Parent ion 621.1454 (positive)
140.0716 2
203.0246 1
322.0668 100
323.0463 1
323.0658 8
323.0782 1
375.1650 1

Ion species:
[2M+Na]+
What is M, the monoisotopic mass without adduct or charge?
299.0769
Elemental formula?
C14H12F3NO3
Substructures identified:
amide; benzene ring; furan; trifluoromethyl
Which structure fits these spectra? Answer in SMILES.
O=C(NCc1ccc(OCC(F)(F)F)cc1)c1ccco1
Which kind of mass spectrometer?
Bruker timsTOF Pro 2
CE:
20/40/60 eV combined
CCS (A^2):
224.7
